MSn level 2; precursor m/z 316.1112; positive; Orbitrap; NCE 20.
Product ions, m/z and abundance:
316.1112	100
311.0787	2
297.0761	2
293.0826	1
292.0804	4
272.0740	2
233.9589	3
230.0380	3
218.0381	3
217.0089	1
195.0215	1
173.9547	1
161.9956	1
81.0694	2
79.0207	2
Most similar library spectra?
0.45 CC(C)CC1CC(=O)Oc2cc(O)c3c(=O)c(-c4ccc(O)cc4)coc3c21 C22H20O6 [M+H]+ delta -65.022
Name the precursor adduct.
[M+H]+
Exact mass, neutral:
315.1041
Formula:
C16H17N3O2S
Hydrogen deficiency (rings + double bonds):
10
Elucidated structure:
O=c1c2cc(-c3cccs3)nn2ccn1CC1CCCOC1
Name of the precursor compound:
5-[(oxan-3-yl)methyl]-2-(thiophen-2-yl)-4H,5H-pyrazolo[1,5-a]pyrazin-4-one
